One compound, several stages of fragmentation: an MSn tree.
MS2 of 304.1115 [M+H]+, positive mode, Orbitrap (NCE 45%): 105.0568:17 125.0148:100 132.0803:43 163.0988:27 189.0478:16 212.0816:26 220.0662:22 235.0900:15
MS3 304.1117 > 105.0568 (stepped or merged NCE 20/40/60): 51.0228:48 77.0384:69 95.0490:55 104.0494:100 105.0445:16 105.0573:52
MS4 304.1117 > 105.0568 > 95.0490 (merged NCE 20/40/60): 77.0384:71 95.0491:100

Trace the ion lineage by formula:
C15H18N3O2S+ -(C8H11N2O2S)-> C7H7N+
{"formula": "C15H17N3O2S", "smiles": "CSc1nccc(Oc2ccc(N3CCOCC3)cc2)n1"}
